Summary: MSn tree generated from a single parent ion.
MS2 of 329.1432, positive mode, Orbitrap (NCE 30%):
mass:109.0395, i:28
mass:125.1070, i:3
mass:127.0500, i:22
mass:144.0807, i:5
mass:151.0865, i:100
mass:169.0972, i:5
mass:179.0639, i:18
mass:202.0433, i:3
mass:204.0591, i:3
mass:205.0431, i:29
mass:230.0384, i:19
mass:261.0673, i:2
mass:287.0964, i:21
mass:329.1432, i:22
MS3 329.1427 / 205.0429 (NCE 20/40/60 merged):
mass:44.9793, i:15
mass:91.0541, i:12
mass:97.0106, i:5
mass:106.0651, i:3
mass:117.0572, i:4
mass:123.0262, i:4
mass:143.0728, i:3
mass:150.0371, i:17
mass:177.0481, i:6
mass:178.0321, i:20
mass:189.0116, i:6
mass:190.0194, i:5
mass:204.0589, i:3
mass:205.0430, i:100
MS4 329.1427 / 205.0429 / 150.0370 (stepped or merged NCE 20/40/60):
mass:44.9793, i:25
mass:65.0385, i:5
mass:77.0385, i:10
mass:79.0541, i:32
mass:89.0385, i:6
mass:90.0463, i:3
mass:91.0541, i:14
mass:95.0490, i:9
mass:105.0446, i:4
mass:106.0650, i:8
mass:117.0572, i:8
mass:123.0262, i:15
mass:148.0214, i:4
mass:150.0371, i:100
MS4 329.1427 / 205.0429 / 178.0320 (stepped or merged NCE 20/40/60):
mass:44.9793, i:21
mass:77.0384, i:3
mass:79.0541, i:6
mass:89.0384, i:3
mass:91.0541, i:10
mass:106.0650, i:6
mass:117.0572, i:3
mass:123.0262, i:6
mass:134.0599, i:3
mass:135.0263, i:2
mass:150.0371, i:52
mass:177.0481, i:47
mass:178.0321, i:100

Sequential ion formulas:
C17H21N4OS+, minus C7H12N2 gives C10H9N2OS+, minus C2HNO gives C8H8NS+
C17H21N4OS+, minus C7H12N2 gives C10H9N2OS+, minus CHN gives C9H8NOS+
Adduct	[M+H]+
Formula	C17H20N4OS
Smiles	s1c(NC(=O)c2cc(C)nn2C(C)C)nc2c(C)ccc(C)c12
